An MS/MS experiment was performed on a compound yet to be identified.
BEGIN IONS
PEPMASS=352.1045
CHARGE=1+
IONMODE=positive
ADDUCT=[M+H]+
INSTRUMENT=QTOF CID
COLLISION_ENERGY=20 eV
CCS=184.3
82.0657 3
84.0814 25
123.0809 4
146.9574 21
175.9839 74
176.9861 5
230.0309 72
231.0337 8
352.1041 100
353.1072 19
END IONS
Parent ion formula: C17H22NO3S2+
Note: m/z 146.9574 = C4H3O2S2+
What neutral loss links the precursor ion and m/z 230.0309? C8H10O
Suggest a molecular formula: C17H21NO3S2
SMILES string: O=S(=O)(c1ccsc1)N1CCC(Oc2ccc(C)c(C)c2)CC1
